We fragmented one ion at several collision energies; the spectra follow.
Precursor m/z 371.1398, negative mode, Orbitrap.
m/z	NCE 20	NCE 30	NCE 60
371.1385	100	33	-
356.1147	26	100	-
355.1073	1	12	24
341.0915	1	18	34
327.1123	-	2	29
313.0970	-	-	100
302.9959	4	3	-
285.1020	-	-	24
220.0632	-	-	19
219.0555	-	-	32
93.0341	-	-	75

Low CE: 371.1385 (C23H19N2O3-) most intense. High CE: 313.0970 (C20H13N2O2-) most intense.
adduct	[M-H]-
formula	C23H20N2O3
class	Diphenylethers
smiles	c1ccccc1Oc1cccc(Nc2ccnc3cc(OC)c(OC)cc23)c1
